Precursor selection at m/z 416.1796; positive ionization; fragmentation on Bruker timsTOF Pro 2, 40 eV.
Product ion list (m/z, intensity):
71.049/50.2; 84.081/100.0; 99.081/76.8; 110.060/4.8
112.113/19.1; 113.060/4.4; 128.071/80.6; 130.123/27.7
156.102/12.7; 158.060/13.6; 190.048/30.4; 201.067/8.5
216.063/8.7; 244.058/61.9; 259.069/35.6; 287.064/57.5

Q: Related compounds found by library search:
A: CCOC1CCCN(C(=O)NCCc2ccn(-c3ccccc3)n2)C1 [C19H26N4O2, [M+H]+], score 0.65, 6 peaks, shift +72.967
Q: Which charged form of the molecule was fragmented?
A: [M+H]+
Q: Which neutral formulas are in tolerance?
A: C19H24F3N3O4 (+1.0 ppm), C16H25F4N3O5 (-1.7 ppm), C15H26N7O5P (-2.4 ppm), C15H31FN3O5PS (+4.1 ppm); 119 CHNOPSFCl formulas within 10 ppm
Q: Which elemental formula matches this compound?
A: C19H24F3N3O4
Q: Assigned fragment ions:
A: 287.064 C12H10F3N2O3+, 244.058 C11H9F3NO2+, 128.071 C6H10NO2+, 99.081 C6H11O+, 84.081 C5H10N+
Q: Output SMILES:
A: CCOC1CC(N(C)C(=O)NC2CCN(c3cccc(OC(F)(F)F)c3)C2=O)C1
